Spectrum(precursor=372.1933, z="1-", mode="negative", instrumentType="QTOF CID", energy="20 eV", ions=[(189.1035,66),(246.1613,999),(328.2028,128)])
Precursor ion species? [M-H]-
Precursor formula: C20H26N3O4-
Write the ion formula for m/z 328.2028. C19H26N3O2-
What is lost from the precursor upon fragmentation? CO2 (carbon dioxide) to 328.2028
Elemental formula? C20H27N3O4
Anyone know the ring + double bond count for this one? 9
Proposed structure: O=C(CN1CCCCCC1)Nc1cccc(NC(=O)C2(C(=O)O)CCC2)c1
